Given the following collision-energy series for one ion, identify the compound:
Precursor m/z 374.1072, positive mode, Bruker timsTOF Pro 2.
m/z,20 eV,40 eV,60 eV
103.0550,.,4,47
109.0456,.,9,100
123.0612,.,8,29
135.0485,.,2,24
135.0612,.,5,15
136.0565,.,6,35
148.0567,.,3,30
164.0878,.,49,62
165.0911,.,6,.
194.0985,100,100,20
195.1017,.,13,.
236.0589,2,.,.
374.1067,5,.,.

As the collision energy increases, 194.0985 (C11H13FNO+) gives way to 109.0456 (C7H6F+) as the dominant ion.
{"adduct": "[M+H]+", "fragments": "194.0985 C11H13FNO+, 164.0878 C10H11FN+, 148.0567 C9H7FN+, 136.0565 C8H7FN+, 135.0612 C9H8F+, 135.0485 C8H6FN+, 123.0612 C8H8F+, 109.0456 C7H6F+", "formula": "C19H17ClFN3O2", "smiles": "Fc1ccccc1C1CN(Cc2nc(-c3cccc(Cl)c3)no2)CCO1", "name": "4-{[3-(3-chlorophenyl)-1,2,4-oxadiazol-5-yl]methyl}-2-(2-fluorophenyl)morpholine"}
